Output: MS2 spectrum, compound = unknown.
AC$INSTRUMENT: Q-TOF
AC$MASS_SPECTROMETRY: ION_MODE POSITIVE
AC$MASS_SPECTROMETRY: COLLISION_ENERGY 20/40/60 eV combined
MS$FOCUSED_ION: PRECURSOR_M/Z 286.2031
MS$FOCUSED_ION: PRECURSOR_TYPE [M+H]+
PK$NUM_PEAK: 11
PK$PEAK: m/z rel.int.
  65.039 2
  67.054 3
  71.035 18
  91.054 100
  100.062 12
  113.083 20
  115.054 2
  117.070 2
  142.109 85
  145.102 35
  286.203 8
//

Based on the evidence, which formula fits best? C16H23N5. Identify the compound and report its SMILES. CCCn1nnnc1CNC(c1ccccc1)C1CCC1.
